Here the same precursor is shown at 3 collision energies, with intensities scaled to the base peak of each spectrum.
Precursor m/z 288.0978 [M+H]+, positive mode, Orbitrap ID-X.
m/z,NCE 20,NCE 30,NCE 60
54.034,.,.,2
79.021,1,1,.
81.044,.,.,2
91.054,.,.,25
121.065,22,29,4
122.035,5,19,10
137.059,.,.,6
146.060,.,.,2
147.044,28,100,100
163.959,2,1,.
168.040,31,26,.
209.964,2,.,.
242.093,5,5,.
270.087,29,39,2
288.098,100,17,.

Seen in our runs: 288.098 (C14H14N3O4+) tops the low-energy scan, 147.044 (C9H7O2+) tops the high-energy scan.
Fragments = 270.087 C14H12N3O3+, 168.040 C6H6N3O3+, 147.044 C9H7O2+, 122.035 C5H4N3O+, 121.065 C8H9O+, 91.054 C7H7+
Formula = C14H13N3O4
Smiles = O=C(O)Cn1ccc(NC(=O)c2ccc3c(c2)CCO3)n1
